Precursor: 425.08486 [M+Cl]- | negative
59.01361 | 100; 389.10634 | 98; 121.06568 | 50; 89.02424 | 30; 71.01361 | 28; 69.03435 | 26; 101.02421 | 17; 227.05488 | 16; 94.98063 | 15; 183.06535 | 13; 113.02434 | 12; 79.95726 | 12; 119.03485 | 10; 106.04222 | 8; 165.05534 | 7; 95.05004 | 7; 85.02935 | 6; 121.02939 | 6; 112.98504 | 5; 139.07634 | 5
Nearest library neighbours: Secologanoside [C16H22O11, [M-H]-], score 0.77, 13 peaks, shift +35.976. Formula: C16H22O11. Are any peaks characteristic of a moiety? 113.02434 = hexuronic-acid or hexose ring fragment; 59.01361 = acetate or sugar cross-ring ion. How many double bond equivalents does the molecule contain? 6. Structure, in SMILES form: CC1OC(=O)CC2C(C(=O)O)=COC(OC3OC(CO)C(O)C(O)C3O)C12. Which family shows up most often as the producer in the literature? Oleaceae. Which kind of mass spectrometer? Orbitrap ID-X, MSn scans merged into one pseudo-MS2. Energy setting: NCE 15/20/40/60 merged.
